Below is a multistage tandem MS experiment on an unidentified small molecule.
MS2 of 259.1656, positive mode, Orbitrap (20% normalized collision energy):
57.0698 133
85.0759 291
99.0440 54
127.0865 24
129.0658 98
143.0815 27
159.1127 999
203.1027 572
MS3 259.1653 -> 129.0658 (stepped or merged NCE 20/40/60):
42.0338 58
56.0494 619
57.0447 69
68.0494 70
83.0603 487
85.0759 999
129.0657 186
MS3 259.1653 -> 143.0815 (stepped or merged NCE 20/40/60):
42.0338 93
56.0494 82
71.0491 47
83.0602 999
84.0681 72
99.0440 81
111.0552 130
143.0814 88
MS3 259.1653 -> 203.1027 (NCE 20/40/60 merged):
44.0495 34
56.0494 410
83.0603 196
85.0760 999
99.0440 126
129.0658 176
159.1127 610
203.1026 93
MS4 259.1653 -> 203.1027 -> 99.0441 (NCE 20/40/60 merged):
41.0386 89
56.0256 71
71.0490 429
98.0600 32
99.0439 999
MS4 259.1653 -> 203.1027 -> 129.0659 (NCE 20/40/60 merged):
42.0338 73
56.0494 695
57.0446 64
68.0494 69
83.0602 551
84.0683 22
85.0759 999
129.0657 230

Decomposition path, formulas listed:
C12H23N2O4+ -(C7H14O2)-> C5H9N2O2+
C12H23N2O4+ -(C6H12O2)-> C6H11N2O2+
C12H23N2O4+ -(C4H8)-> C8H15N2O4+ -(C3H8N2O2)-> C5H7O2+
C12H23N2O4+ -(C4H8)-> C8H15N2O4+ -(C3H6O2)-> C5H9N2O2+
{"adduct": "[M+H]+", "formula": "C12H22N2O4", "smiles": "COC(=O)CC1CN(C(=O)OC(C)(C)C)CCN1"}
